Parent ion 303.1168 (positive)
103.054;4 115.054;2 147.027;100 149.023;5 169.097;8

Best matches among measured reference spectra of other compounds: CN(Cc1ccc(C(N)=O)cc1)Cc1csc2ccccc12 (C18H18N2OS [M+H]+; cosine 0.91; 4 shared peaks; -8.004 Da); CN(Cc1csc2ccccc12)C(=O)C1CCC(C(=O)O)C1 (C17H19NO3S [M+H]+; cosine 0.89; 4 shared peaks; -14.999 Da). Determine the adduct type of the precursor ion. [M+H]+. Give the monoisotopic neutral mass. 302.1089. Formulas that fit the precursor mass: C16H18N2O2S (+2.1 ppm), C13H17ClF2N4 (-4.8 ppm), C18H19ClO2 (+7.2 ppm); 49 CHNOPSFCl formulas within 10 ppm. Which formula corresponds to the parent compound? C16H18N2O2S. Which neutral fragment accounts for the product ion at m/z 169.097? C8H6S. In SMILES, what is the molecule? CN1CC(C(=O)N(C)Cc2csc3ccccc23)CC1=O. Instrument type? Bruker timsTOF Pro 2. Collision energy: 20/40/60 eV combined. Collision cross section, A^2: 169.3.
